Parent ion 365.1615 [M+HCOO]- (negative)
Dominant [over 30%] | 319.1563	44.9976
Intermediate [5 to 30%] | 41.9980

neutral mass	320.1637
candidate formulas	C15H25FO6 (-0.7 ppm), C11H21F5N4O (-0.8 ppm), C19H20N4O (-1.3 ppm), C16H29FOS2 (-3.4 ppm); 15 CHNOPSFCl formulas within 5 ppm
formula	C19H20N4O
fragments	319.1563 C19H19N4O-, 41.9980 CNO-
rdbe	12
smiles	O=C(NCCc1c[nH]c2ccccc12)c1ncnc2c1CCCC2
instrument	Orbitrap ID-X
collision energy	NCE 15/20/60 merged
